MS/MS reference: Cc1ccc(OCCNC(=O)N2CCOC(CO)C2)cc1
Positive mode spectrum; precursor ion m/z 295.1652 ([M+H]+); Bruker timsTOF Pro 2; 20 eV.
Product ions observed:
m/e, RA %
295.1653, 42
187.1087, 100
152.1079, 10
144.0665, 42
118.0869, 77
100.0764, 6
Collision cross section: 172.5
